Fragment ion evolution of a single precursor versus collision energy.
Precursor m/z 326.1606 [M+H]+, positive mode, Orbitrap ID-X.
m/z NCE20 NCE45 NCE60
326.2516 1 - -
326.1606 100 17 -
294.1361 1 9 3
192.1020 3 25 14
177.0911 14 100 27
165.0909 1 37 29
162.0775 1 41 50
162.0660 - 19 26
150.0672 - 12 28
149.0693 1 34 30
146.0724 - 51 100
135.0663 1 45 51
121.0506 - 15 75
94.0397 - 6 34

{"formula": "C17H19N5O2", "smiles": "COc1cc2c(cc1OC)CN(c1nccn3c(C)nnc13)CC2"}
